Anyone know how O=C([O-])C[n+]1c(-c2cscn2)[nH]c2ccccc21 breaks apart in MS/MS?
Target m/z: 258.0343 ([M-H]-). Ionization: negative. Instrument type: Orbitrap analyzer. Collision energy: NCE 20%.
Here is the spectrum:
57.9752 24
155.0610 3
181.0641 2
187.0329 80
214.0438 100 C11H8N3S-
258.0336 7 C12H8N3O2S-
